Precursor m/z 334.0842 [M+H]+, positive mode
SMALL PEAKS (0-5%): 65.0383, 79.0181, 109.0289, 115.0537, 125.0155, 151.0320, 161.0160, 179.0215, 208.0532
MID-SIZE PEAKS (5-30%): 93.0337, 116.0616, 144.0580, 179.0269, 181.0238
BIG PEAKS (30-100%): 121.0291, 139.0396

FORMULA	C17H16ClNO4
GROUPS	carboxylic acid; amide; benzene ring; furan; aryl chloride
SMILES	Cc1oc(CNC(=O)C2CC2c2cccc(Cl)c2)cc1C(=O)O
INSTRUMENT	Bruker timsTOF Pro 2
COLLISION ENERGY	stepped 20/40/60 eV
CCS	186.8
